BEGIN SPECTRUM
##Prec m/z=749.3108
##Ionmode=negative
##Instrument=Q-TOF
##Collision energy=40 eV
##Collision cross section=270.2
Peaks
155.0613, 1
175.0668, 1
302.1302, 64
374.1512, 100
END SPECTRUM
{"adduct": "[2M-H]-", "formula": "C19H22FN3O4", "fragments": "302.1302 C19H16N3O-", "smiles": "Cc1c(C(=O)N(CCC(=O)O)C2CCOCC2)cnn1-c1ccccc1F"}
